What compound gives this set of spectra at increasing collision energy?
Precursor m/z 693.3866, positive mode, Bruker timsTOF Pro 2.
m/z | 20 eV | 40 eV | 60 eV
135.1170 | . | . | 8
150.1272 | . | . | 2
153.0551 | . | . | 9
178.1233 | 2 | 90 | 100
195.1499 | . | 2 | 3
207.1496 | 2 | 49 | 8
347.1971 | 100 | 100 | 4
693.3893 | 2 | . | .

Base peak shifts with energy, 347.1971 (C19H27N2O4+) first, then 178.1233 (C11H16NO+) at the top of the ramp.
1. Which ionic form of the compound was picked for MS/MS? [2M+H]+
2. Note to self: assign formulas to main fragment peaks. 347.1971 C19H27N2O4+; 207.1496 C12H19N2O+; 178.1233 C11H16NO+
3. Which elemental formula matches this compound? C19H26N2O4
4. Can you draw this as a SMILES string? COC(=O)c1cc(CNC(=O)N2CC3CC4CC(C3)CC2C4)oc1C
